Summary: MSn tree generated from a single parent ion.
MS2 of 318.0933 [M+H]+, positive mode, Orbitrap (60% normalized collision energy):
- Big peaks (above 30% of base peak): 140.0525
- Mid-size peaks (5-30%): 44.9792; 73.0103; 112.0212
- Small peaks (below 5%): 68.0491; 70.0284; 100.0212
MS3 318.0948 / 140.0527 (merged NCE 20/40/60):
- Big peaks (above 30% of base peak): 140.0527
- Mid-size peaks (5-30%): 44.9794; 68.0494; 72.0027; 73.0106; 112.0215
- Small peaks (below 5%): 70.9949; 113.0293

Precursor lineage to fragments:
C12H20N3O3S2+, minus C5H10N2O3S gives C7H10NS+
Question: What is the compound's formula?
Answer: C12H19N3O3S2
Question: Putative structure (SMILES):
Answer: CCC(NC(=O)N1CCS(=O)(=O)CC1)c1nc(C)cs1
